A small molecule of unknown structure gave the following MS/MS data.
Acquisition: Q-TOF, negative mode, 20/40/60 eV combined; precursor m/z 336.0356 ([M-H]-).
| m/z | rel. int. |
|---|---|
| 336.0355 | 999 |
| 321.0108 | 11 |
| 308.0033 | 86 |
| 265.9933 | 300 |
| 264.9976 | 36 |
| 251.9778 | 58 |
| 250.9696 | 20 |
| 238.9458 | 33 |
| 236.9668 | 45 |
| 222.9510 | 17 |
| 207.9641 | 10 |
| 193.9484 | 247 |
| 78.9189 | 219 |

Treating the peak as [M-H]- leaves a neutral of 336.0356 + 1.0073 = 337.0429 Da.
Elemental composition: C14H16BrN3O2, +0.9 ppm, RDBE 8.
So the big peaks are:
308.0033 C12H11BrN3O2-, loss of ethylene (C2H4)
265.9933 C10H9BrN3O-, loss of C4H6O
251.9778 C9H7BrN3O-, loss of C5H8O
236.9668 C9H6BrN2O-, loss of C5H9NO
193.9484 C7H3BrN2-, loss of C7H12NO2
78.9189 Br-, loss of C14H15N3O2; bromide
The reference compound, CN(CC1(O)CCC1)C(=O)c1cc(Br)cc2[nH]cnc12, has the formula C14H16BrN3O2.
